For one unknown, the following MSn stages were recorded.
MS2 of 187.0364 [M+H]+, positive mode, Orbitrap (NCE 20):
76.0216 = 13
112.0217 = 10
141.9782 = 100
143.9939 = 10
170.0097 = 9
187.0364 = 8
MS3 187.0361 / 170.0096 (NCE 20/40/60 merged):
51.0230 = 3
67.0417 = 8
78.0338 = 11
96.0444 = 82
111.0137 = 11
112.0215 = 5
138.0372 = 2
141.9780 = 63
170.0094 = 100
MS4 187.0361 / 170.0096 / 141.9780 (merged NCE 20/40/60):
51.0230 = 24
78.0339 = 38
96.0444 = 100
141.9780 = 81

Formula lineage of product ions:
C7H11N2S2+, minus H3N gives C7H8NS2+, minus C2H4 gives C5H4NS2+
1. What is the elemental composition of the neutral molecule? C7H10N2S2
2. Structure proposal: NCCSSc1ccccn1
